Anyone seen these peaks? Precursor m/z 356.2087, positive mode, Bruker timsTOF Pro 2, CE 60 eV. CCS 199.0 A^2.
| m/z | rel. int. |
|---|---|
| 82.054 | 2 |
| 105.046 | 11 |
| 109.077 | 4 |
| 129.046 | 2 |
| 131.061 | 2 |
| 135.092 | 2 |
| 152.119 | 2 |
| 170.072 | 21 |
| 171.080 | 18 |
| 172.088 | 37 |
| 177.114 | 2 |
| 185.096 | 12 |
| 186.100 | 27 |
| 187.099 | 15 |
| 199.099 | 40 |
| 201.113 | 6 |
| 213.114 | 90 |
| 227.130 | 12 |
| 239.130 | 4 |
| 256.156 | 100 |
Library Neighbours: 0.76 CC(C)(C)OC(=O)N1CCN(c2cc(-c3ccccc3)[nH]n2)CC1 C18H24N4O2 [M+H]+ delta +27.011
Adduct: [M+H]+
Neutral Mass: 355.2008
Candidate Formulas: C19H25N5O2 (+1.7 ppm), C13H27F2N5O4 (-4.8 ppm), C18H29NO6 (+5.5 ppm); 34 CHNOPSFCl formulas within 10 ppm
Formula: C19H25N5O2
Fragments: 256.156 C14H18N5+; 213.114 C12H13N4+; 199.099 C11H11N4+; 172.088 C10H10N3+; 170.072 C10H8N3+
Neutral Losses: C5H8O2 (a Boc group, as isobutene + CO2) to 256.156
Smiles: C1CN(c2cc(C)nc(-c3ccncc3)n2)CCN1C(=O)OC(C)(C)C
